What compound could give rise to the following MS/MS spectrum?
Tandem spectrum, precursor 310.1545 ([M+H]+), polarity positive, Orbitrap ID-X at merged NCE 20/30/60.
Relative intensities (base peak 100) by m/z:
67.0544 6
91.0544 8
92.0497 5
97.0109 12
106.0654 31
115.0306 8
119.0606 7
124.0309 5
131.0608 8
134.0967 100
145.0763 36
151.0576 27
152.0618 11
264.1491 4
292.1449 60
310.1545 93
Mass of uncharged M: 309.1477. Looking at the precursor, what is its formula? C18H20N3O2+. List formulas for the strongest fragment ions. 292.1449 C18H18N3O+, 145.0763 C9H9N2+, 134.0967 C9H12N+, 131.0608 C8H7N2+, 106.0654 C7H8N+. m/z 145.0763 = C9H9N2+. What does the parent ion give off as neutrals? H2O (water) to 292.1449. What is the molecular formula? C18H19N3O2. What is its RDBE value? 11. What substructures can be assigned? amide, alcohol, benzene ring, imidazole. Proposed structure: CCN(C(=O)Cn1c(CO)nc2ccccc21)c1ccccc1.
